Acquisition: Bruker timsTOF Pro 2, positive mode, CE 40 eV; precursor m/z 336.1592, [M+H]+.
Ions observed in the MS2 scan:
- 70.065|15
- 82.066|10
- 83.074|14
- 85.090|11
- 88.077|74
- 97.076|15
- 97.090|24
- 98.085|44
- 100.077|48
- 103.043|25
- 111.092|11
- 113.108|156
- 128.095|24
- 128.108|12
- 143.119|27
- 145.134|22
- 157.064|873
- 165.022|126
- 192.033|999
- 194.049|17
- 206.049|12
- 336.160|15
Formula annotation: C16H22ClN5O. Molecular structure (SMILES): CC1CN(CCO)CCN1Cc1ccc(Cl)cc1-n1cncn1.
